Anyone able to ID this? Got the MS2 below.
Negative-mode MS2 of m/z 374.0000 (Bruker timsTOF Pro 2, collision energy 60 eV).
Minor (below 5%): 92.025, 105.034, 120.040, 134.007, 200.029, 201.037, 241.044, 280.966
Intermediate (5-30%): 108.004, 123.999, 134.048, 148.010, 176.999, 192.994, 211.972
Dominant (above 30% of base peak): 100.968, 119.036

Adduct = [M-H]-
Neutral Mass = 375.0072
Formula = C12H8F3N5O2S2
Rdbe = 10
Groups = aniline nitrogen; sulfonamide; thioether; benzene ring; pyrimidine; trifluoromethyl
Smiles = c1cc(SC(F)(F)F)ccc1S(=O)(=O)Nc1nc2ncccn2n1
